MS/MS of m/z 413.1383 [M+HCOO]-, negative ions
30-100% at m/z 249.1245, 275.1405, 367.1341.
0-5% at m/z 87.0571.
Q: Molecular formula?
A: C17H24N2O5S
Q: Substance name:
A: N-[1-(1,1-dioxo-1lambda6-thiomorpholin-4-yl)-1-oxopropan-2-yl]-2-(2-methoxy-5-methylphenyl)acetamide
Q: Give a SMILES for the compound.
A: COc1ccc(C)cc1CC(=O)NC(C)C(=O)N1CCS(=O)(=O)CC1
Q: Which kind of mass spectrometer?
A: Bruker timsTOF Pro 2
Q: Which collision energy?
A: 20 eV
Q: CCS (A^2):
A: 188.3
